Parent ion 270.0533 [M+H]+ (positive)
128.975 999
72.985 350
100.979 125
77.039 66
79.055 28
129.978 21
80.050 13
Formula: C12H12ClNO4
Precursor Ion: C12H13ClNO4+
Fragments: 128.975 C5H2ClO2+; 100.979 C4H2ClO+; 77.039 C6H5+; 72.985 C3H2Cl+
Name: 7-(5-chlorofuran-2-carbonyl)-7-azabicyclo[2.2.1]heptane-2-carboxylic acid
Smiles: O=C(O)C1CC2CCC1N2C(=O)c1ccc(Cl)o1
Instrument: Bruker timsTOF Pro 2
Collision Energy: 60 eV
Ccs: 153.0
